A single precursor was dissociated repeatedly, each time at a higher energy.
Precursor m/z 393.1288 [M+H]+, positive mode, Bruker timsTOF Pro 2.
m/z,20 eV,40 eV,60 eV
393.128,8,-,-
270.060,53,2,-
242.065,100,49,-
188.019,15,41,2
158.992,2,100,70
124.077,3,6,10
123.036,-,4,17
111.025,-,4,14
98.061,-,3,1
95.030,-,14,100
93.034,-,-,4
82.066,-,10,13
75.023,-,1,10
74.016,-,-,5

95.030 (C6H4F+) becomes the base peak at high energy, while 242.065 (C11H13FNO2S+) holds that role at low energy.
{"fragments": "270.060 C12H13FNO3S+; 242.065 C11H13FNO2S+; 188.019 C7H7FNO2S+; 158.992 C6H4FO2S+; 95.030 C6H4F+; 82.066 C5H8N+", "formula": "C19H21FN2O4S", "smiles": "COc1cccc(NC(=O)C2CCN(S(=O)(=O)c3ccccc3F)CC2)c1"}
